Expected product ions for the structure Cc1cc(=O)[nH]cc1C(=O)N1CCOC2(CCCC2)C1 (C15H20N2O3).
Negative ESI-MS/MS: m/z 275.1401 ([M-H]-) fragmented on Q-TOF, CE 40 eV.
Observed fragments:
107.0380 55 C6H5NO-
108.0459 44 C6H6NO-
135.0332 12 C7H5NO2-
163.0502 5 C8H7N2O2-
187.1001 3
275.1414 100 C15H19N2O3-
